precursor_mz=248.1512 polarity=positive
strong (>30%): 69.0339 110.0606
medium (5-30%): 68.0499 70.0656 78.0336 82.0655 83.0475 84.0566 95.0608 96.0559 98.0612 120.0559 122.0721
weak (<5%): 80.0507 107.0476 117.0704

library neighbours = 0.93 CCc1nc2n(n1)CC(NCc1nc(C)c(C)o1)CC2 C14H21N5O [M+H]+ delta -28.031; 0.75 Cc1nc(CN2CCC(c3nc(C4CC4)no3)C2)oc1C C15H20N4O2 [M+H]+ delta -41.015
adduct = [M+H]+
candidate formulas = C12H17N5O (+2.5 ppm), C10H22N3O2P (-4.2 ppm), C11H22ClN3O (-4.9 ppm), C7H17F4N5 (+7.7 ppm); 7 CHNOPSFCl formulas within 10 ppm
formula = C12H17N5O
smiles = Cc1nc(CNC2CCc3ncnn3C2)oc1C
name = N-[(4,5-dimethyl-1,3-oxazol-2-yl)methyl]-5H,6H,7H,8H-[1,2,4]triazolo[1,5-a]pyridin-6-amine
instrument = Bruker timsTOF Pro 2
collision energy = 60 eV
ccs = 158.2
